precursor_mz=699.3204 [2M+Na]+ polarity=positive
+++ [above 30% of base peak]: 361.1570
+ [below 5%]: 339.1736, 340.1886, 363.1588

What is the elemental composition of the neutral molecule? C17H26N2O3S
What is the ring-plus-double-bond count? 6
MS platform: Bruker timsTOF Pro 2
Which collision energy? 20 eV
Collision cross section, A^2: 273.8
